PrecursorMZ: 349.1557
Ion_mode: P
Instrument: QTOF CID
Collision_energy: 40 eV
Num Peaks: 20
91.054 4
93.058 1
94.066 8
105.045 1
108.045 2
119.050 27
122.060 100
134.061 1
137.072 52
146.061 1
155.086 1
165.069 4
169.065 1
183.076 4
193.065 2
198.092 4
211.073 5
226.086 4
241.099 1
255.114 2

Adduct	[M+H]+
Formula	C21H20N2O3
Smiles	COc1ccc(CNC(=O)c2ccccc2COc2ccccc2)cn1
Name	N-[(6-methoxypyridin-3-yl)methyl]-2-(phenoxymethyl)benzamide
